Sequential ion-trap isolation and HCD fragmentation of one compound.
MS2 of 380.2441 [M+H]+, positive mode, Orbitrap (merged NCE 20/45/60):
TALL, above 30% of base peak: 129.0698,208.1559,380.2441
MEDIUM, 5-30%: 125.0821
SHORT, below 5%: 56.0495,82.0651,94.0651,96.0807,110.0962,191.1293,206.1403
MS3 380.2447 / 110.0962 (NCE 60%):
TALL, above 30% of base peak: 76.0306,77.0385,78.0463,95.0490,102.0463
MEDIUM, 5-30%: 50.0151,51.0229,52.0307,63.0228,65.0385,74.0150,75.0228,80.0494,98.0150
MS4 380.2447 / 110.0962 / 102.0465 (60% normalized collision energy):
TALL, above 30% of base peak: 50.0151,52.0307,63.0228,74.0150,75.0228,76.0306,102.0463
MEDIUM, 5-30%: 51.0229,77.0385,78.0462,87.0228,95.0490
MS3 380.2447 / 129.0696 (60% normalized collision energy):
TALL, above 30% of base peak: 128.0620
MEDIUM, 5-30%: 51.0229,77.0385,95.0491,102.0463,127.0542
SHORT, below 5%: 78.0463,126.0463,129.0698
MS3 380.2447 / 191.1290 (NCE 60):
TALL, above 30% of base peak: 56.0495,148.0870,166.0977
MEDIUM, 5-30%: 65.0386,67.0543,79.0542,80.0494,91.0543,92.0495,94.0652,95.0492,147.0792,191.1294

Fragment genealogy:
C22H30N5O+, minus C15H18N4O gives C7H12N+
C22H30N5O+, minus C12H21N5O gives C10H9+
C22H30N5O+, minus C12H15NO gives C10H15N4+
- What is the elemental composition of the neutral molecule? C22H29N5O
- SMILES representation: O=C(CC1CCc2ccccc2C1)N1CCC(c2nnc3n2CCNC3)CC1
